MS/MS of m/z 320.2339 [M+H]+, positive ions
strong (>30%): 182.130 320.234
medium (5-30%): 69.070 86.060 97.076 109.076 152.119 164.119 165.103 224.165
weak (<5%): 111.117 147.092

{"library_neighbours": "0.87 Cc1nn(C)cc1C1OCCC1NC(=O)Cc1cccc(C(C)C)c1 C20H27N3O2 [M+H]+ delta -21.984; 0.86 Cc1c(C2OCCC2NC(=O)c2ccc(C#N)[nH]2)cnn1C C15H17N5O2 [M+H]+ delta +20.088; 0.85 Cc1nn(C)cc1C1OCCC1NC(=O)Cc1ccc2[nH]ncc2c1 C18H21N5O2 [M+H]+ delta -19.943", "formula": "C18H29N3O2", "precursor_ion": "C18H30N3O2+", "smiles": "Cc1nn(C)cc1C1OCCC1NC(=O)C1CC(C(C)(C)C)C1", "name": "3-tert-butyl-N-[(2R,3S)-2-(1,3-dimethyl-1H-pyrazol-4-yl)oxolan-3-yl]cyclobutane-1-carboxamide", "instrument": "Bruker timsTOF Pro 2", "collision_energy": "stepped 20/40/60 eV", "ccs": "189.1"}
